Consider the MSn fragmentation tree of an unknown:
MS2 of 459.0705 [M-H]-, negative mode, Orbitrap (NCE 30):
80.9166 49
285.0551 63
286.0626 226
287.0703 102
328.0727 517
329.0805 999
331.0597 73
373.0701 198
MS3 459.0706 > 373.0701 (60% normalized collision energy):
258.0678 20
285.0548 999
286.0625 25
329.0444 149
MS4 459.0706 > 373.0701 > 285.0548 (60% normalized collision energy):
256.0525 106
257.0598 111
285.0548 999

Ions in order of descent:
C25H15O9- -(C3H2O3)-> C22H13O6-
What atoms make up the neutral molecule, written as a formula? C25H16O9
Which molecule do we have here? 6-Carboxyfluorescein diacetate
Report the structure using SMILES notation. CC(=O)Oc1ccc2c(c1)Oc1cc(OC(C)=O)ccc1C21OC(=O)c2ccc(C(=O)O)cc21
